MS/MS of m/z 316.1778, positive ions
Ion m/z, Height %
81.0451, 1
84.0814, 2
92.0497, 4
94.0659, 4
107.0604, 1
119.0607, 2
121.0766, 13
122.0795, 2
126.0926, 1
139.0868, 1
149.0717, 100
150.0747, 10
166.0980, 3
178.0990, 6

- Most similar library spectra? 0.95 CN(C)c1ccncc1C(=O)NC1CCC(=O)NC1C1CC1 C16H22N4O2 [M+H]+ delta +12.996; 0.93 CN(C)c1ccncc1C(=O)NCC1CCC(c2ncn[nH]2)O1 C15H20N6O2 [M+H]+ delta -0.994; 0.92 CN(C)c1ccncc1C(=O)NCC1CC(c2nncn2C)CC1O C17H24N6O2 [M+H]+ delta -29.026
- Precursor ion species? [M+H]+
- Possible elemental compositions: C13H22FN5O3 (-0.5 ppm), C16H21N5O2 (+3.2 ppm), C8H26ClN9S (-4.8 ppm), C11H27FN3O4P (-5.7 ppm), C21H21N3 (-9.6 ppm); 23 CHNOPSFCl formulas within 10 ppm
- Neutral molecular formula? C16H21N5O2
- Structural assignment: CN(C)c1ccncc1C(=O)NCC1CCOC1c1cn[nH]c1
- Instrument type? Bruker timsTOF Pro 2
- Energy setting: 40 eV
- Collision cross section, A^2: 173.6
